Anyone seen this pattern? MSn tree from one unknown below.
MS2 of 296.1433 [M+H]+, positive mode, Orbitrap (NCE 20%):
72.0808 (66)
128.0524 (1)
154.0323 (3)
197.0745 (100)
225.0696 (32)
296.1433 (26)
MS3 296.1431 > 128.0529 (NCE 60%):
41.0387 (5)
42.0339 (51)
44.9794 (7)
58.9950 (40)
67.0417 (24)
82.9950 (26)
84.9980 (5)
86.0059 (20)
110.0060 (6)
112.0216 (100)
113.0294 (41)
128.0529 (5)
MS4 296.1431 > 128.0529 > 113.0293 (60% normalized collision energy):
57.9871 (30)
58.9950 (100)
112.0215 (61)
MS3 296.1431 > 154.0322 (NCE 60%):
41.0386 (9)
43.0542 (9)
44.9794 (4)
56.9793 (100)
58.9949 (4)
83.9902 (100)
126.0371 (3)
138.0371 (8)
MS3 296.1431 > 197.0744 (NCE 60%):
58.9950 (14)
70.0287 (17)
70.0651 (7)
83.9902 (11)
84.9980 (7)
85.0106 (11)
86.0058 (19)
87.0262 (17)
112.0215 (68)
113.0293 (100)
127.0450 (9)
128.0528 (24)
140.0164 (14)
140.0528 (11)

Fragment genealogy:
C14H22N3O2S+ -(C8H12N2O2)-> C6H10NS+ -(CH3)-> C5H7NS+
C14H22N3O2S+ -(C7H14N2O)-> C7H8NOS+
C14H22N3O2S+ -(C5H9NO)-> C9H13N2OS+
formula: C14H21N3O2S
smiles: CC(NC(=O)c1cnc(C(C)C)s1)C(=O)N1CCCC1
name: N-[(2S)-1-oxo-1-(pyrrolidin-1-yl)propan-2-yl]-2-(propan-2-yl)-1,3-thiazole-5-carboxamide
